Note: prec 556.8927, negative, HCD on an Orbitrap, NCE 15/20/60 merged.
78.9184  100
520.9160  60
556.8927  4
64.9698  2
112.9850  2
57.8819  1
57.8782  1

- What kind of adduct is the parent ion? [M+Cl]-
- neutral_monoisotopic_mass: 521.9248
- Molecular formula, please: C20H16Br2N2O3S
- Anything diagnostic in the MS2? 78.9184 = bromide
- What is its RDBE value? 13
- What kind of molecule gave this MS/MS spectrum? Benzenoids > Benzene and substituted derivatives > Anilides
- Deduced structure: O=C(Nc1ccc(Br)cc1)c1ccc(Br)c(S(=O)(=O)NCc2ccccc2)c1
- Identity: RS-1
